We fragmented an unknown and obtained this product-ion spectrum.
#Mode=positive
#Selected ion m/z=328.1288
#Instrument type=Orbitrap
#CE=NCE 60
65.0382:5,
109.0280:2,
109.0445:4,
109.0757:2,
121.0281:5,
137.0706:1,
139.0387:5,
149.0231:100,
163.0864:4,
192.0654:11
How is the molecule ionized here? [M+H]+. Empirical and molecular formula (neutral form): C17H17N3O4. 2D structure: O=C(NCCn1nc(C2CC2)ccc1=O)c1ccc2c(c1)OCO2.
